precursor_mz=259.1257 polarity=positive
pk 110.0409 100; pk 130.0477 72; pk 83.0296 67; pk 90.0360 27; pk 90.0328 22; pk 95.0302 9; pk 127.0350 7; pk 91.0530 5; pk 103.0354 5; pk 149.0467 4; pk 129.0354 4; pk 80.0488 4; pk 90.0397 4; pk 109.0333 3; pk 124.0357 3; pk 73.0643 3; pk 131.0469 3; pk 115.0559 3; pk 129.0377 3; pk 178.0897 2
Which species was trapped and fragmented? [M+H]+. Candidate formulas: C12H16F2N2O2 (+1.7 ppm), C10H21F2O3P (-4.7 ppm), C14H23ClS (-9.6 ppm); 14 CHNOPSFCl formulas within 10 ppm. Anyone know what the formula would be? C12H16F2N2O2. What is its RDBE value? 5. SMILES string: CC(C)(CO)NCC(=O)Nc1ccc(F)cc1F. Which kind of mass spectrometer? Bruker timsTOF Pro 2. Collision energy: 60 eV. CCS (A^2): 158.4.
